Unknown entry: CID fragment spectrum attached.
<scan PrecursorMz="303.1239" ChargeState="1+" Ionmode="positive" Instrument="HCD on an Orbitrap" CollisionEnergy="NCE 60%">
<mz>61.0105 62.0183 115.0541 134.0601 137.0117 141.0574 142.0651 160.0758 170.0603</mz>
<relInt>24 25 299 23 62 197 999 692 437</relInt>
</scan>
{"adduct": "[M+H]+", "formula": "C18H14N4O", "smiles": "O=C(Nc1nc2ccccc2[nH]1)c1cccc(-n2cccc2)c1", "name": "MKI-1"}
